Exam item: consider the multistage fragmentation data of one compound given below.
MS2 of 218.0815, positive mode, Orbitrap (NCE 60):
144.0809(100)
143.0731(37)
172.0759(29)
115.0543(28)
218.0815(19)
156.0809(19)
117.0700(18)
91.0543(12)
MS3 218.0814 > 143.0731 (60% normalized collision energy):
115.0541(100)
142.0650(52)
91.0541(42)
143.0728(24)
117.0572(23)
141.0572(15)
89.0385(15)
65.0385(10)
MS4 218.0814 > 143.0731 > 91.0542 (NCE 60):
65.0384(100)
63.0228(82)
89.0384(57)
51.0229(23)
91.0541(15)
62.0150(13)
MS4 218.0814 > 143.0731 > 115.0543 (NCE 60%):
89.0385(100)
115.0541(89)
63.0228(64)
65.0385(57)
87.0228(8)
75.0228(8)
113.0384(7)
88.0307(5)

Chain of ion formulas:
C12H12NO3+ -(C2H3O3)-> C10H9N+ -(CH2N)-> C9H7+
- Precursor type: [M+H]+
- Neutral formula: C12H11NO3
- SMILES: Cc1cc(C)c2[nH]cc(C(=O)O)c(=O)c2c1
